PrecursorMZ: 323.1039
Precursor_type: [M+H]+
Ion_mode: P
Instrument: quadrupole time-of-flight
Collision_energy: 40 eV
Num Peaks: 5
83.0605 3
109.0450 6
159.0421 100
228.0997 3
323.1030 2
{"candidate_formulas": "C13H17F3N2O2S (+1.1 ppm), C18H20ClFS (+2.5 ppm), C13H20FO6P (-4.7 ppm), C8H20FN2O8P (+7.7 ppm); 70 CHNOPSFCl formulas within 10 ppm", "formula": "C13H17F3N2O2S", "rdbe": "5", "smiles": "CS(=O)(=O)NC1CCN(Cc2ccc(C(F)(F)F)cc2)C1"}
